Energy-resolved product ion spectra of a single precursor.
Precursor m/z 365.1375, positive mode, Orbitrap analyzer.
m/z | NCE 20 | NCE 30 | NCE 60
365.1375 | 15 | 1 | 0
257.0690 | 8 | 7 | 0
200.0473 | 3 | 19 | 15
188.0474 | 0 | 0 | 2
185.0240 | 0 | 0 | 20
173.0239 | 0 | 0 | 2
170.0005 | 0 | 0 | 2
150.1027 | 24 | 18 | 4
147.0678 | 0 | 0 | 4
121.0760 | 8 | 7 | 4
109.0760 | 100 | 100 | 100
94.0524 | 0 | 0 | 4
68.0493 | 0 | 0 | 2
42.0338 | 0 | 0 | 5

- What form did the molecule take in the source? [M+H]+
- Top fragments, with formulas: 200.0473 C9H11ClNO2+, 150.1027 C8H12N3+, 109.0760 C6H9N2+
- Empirical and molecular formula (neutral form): C17H21ClN4O3
- Give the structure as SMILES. c1(OC)cc(OC)c(NC(=O)CN2CCc3c(ncn3C)C2)cc1Cl
